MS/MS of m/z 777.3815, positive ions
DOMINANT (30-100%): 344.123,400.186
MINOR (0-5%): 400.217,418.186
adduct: [2M+Na]+
formula: C20H23N7O
fragments: 400.186 C20H23N7NaO+; 344.123 C16H15N7NaO+
smiles: Cc1cc(C)cc(-n2ncc3c(=O)n(Cc4ncnn4C(C)(C)C)cnc32)c1
instrument: Bruker timsTOF Pro 2
collision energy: 20/40/60 eV combined
ccs: 271.0
